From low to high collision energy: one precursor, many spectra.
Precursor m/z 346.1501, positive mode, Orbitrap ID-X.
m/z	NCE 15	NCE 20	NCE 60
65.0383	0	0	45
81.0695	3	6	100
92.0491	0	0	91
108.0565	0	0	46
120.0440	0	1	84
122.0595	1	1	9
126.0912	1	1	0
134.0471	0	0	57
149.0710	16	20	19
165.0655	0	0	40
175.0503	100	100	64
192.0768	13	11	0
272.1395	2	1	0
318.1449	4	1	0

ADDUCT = [M+H]+
FORMULA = C16H19N5O4
SMILES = COc1ccc(C(=O)NC2CCC(C(=O)O)CC2)cc1-n1cnnn1
